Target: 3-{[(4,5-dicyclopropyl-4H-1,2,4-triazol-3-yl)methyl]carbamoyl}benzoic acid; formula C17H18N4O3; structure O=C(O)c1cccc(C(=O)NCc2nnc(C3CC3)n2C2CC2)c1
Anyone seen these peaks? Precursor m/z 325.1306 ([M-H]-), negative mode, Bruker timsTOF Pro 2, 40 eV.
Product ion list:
# 30-100%
120.045 [C7H6NO-]
# 5-30%
138.067, 241.111 [C13H13N4O-], 160.077
# 0-5%
108.055 [C5H6N3-], 183.012, 81.045, 197.029, 203.097
